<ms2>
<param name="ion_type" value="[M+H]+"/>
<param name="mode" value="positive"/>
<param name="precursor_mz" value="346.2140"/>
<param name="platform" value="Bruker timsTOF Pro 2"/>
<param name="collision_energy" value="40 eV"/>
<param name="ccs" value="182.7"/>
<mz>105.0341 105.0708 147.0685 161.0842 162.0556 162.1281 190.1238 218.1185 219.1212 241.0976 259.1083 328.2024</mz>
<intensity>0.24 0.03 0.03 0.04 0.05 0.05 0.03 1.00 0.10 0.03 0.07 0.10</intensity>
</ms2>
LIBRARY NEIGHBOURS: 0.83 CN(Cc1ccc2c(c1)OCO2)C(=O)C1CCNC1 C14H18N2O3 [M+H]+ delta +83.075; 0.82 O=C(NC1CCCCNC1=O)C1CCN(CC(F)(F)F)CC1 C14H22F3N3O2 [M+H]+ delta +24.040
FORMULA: C19H27N3O3
FRAGMENTS: 328.2024 C19H26N3O2+, 259.1083 C14H15N2O3+, 218.1185 C13H16NO2+, 162.1281 C11H16N+, 105.0341 C7H5O+
SMILES: CCCN(CC)C(=O)c1ccc(C(=O)NCC2CCCC(=O)N2)cc1
